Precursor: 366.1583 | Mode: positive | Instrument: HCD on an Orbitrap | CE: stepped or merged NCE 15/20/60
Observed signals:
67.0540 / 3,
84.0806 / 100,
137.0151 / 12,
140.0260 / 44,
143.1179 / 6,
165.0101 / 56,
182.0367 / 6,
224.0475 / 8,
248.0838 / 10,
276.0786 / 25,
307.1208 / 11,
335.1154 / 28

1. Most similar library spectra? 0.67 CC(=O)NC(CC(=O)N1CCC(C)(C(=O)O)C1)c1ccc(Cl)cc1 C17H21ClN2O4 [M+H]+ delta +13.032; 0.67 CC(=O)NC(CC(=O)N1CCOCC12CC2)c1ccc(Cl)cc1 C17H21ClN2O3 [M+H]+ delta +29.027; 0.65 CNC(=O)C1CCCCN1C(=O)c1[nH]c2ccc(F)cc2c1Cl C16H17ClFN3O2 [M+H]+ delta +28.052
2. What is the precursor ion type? [M+H]+
3. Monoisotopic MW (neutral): 365.1506
4. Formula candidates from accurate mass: C18H24ClN3O3 (+1.1 ppm), C15H28Cl2F3NO (+2.8 ppm), C16H29ClNO4P (-3.4 ppm); 35 CHNOPSFCl formulas within 5 ppm
5. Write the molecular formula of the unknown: C18H24ClN3O3
6. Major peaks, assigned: 165.0101 C9H6ClO+; 140.0260 C7H7ClN+; 84.0806 C5H10N+
7. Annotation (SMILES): CNC(=O)C1(NC(=O)CC(NC(C)=O)c2ccc(Cl)cc2)CCCC1
